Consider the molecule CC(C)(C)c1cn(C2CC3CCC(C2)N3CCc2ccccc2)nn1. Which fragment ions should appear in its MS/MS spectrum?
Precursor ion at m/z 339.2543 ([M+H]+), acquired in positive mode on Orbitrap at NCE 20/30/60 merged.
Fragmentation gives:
mz: 79.054 105.069 124.112 214.159 311.248 339.254
INTENSITY: 3 86 16 97 4 100
assignment: [C6H7+] [C8H9+] [C8H14N+] [C15H20N+] - [C21H31N4+]
